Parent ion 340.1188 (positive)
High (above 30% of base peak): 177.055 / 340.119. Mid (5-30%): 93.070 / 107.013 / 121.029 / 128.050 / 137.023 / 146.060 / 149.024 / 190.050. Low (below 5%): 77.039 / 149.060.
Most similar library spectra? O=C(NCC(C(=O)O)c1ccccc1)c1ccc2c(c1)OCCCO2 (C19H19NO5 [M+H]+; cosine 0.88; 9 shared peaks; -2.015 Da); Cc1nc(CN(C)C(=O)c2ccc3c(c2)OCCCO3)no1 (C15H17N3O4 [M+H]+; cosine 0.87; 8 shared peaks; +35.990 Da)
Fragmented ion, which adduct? [M+H]+
Neutral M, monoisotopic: 339.1107
Formula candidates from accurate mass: C16H18FNO6 (-0.9 ppm), C19H17NO5 (+2.5 ppm), C14H15F2N5O3 (-8.2 ppm); 67 CHNOPSFCl formulas within 10 ppm
Molecular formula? C19H17NO5
Give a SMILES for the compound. O=C(O)c1ccc2c(c1)CCN2C(=O)c1ccc2c(c1)OCCCO2
Instrument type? Bruker timsTOF Pro 2
CE: 20/40/60 eV combined
CCS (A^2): 182.6
